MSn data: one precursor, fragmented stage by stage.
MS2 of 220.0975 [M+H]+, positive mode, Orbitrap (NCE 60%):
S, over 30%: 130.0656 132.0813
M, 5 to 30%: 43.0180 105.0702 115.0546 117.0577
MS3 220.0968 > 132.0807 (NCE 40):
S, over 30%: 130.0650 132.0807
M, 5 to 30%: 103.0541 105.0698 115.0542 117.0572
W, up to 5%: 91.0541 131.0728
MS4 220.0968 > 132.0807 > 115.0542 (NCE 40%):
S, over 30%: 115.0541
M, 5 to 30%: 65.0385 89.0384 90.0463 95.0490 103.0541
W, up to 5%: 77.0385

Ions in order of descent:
C12H14NO3+ -(C3H4O3)-> C9H10N+ -(H3N)-> C9H7+
Neutral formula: C12H13NO3
Putative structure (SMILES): CC(=O)N1Cc2ccccc2CC1C(=O)O
